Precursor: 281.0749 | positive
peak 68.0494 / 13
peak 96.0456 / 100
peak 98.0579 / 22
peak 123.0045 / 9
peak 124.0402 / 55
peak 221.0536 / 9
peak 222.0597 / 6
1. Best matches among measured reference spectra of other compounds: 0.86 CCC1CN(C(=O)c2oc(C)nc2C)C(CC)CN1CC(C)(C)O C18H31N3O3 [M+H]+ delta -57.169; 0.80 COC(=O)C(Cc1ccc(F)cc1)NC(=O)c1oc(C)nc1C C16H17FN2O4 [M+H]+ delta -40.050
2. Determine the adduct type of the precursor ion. [M+H]+
3. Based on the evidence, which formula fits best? C10H11F3N2O4
4. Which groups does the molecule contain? carboxylic acid; amide; trifluoromethyl
5. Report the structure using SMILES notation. Cc1nc(C)c(C(=O)NC(CC(=O)O)C(F)(F)F)o1
6. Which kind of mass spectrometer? Bruker timsTOF Pro 2
7. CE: 40 eV
